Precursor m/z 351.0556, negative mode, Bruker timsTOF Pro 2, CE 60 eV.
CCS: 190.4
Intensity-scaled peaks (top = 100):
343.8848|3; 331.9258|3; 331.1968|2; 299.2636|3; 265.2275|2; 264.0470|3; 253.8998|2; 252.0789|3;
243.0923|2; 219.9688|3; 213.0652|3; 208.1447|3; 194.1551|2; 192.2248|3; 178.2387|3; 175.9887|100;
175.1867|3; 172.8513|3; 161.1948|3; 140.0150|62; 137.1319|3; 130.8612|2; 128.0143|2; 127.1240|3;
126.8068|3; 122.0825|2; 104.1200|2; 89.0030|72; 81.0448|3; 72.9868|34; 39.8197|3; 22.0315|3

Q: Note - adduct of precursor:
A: [M-H]-
Q: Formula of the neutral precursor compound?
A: C16H14ClFN2O4
Q: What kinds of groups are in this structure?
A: carboxylic acid, amide, benzene ring, pyrrolidine, aryl fluoride, aryl chloride
Q: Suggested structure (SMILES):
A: CC1(C(=O)O)CCN(C(=O)c2cc(-c3cccc(Cl)c3F)no2)C1
Q: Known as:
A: 1-[3-(3-chloro-2-fluorophenyl)-1,2-oxazole-5-carbonyl]-3-methylpyrrolidine-3-carboxylic acid
